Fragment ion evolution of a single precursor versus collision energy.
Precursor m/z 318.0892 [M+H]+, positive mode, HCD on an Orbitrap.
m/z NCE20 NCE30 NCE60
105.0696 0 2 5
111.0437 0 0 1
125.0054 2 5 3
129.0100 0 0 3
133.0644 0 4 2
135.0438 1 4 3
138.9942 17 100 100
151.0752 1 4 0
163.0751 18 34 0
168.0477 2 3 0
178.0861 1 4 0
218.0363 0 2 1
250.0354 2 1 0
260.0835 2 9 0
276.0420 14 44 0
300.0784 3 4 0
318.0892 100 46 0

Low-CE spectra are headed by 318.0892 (C17H17ClNO3+); high-CE spectra are headed by 138.9942 (C7H4ClO+).
What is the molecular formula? C17H16ClNO3. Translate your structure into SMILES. C(CC)c1cc2c(cc1NC(=O)c1ccccc1Cl)OCO2. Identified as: 2-chloro-N-(6-propyl-1,3-benzodioxol-5-yl)benzamide.
